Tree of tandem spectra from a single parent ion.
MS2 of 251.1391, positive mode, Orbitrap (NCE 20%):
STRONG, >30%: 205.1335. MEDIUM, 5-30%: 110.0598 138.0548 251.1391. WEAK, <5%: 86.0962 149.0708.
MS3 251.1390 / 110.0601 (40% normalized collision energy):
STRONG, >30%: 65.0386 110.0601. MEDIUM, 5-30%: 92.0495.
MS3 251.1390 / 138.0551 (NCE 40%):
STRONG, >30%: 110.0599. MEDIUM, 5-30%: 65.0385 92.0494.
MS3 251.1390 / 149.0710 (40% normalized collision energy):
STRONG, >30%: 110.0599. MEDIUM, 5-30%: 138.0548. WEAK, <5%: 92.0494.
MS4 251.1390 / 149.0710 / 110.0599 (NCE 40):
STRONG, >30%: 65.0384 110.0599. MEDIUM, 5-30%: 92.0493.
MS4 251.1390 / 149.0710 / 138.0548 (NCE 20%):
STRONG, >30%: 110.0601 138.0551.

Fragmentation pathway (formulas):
C13H19N2O3+, minus C7H11NO2 gives C6H8NO+
C13H19N2O3+, minus C6H11NO gives C7H8NO2+
C13H19N2O3+, minus C5H10O2 gives C8H9N2O+, minus C2HN gives C6H8NO+
Adduct: [M+H]+
Formula: C13H18N2O3
Smiles: Cc1cccnc1C(=O)NC(CC(C)C)C(=O)O
